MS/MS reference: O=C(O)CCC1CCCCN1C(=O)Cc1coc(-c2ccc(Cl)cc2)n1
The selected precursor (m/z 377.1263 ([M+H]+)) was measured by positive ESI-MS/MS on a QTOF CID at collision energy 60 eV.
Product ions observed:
x = [75.024, 79.055, 81.071, 95.086, 96.081, 101.039, 102.047, 111.000, 122.097, 123.081, 137.016, 138.092, 138.997, 140.108, 164.027, 220.017]
abundance = [29, 41, 51, 55, 31, 63, 171, 441, 67, 25, 1000, 39, 699, 445, 148, 97]
